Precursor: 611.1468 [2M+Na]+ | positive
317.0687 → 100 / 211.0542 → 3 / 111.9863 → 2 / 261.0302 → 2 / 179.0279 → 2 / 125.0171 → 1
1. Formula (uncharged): C12H14N4O3S
2. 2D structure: COC1CC(c2nc(C)no2)N(C(=O)c2cscn2)C1
3. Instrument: Bruker timsTOF Pro 2
4. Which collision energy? 60 eV
5. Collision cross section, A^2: 236.7
